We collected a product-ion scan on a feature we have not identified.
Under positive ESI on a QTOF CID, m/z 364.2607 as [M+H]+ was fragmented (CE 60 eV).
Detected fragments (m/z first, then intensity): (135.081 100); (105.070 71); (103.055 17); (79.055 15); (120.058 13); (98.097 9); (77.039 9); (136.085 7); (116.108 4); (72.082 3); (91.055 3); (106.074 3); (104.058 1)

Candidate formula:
C20H33N3O3
Propose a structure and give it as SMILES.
COc1ccccc1CCNC(=O)NCC(C)(C)N1CC(C)OC(C)C1
